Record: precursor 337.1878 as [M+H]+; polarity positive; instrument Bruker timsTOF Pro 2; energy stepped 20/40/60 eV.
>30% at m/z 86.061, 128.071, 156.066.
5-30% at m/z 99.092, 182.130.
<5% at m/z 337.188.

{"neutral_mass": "336.1798", "formula": "C16H24N4O4", "rdbe": "7", "name": "1-(3-{4-[(5-methyl-1,2-oxazol-3-yl)methyl]piperazine-1-carbonyl}morpholin-4-yl)ethan-1-one", "smiles": "CC(=O)N1CCOCC1C(=O)N1CCN(Cc2cc(C)on2)CC1"}
